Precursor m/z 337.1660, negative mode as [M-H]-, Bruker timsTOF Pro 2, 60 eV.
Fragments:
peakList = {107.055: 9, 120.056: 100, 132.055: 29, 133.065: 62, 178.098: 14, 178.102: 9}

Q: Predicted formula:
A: C19H22N4O2
Q: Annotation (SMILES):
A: O=C(Nc1ccc(N2CCOCC2)nc1)NC1CCc2ccccc21
